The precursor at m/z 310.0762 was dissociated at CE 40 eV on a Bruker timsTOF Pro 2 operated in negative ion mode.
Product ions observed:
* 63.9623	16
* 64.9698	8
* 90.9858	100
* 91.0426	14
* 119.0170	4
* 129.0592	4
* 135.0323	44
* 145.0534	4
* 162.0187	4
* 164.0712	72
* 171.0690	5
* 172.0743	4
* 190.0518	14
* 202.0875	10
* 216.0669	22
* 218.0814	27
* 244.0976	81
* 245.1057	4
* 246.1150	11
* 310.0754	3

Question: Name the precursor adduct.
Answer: [M-H]-
Question: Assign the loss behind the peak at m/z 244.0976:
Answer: H2O2S
Question: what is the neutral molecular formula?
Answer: C14H17NO5S
Question: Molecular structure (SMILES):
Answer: C1C(C(=O)Nc2ccc(C(=O)OCC)cc2)CCS1(=O)=O
